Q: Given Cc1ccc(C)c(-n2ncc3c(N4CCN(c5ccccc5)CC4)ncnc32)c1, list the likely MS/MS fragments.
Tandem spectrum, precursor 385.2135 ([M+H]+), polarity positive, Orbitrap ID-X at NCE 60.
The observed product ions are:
385.2135; 11 "C23H25N6+" / 292.1559; 29 "C17H18N5+" / 266.1399; 100 "C15H16N5+" / 251.1165; 14 "C14H13N5+" / 250.1092; 12 "C14H12N5+" / 249.1132; 14 "C15H13N4+" / 239.1290; 26 / 225.1133; 30 "C13H13N4+" / 222.1024; 7 / 212.1182; 9 / 198.1022; 7 / 169.0758; 13 / 120.0804; 17 "C8H10N+" / 118.0648; 8 "C8H8N+" / 104.0491; 14 "C7H6N+" / 44.0493; 10 "C2H6N+".
